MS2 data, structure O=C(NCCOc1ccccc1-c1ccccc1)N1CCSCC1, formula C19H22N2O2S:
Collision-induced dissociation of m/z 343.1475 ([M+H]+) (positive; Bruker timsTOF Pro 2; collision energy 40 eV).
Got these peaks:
173.0748 ... 999; 104.0533 ... 634; 130.0326 ... 539; 145.0434 ... 294; 76.0218 ... 147; 87.0264 ... 134; 70.0291 ... 72; 117.0119 ... 66; 113.0707 ... 48; 132.0295 ... 39
CCS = 179.4
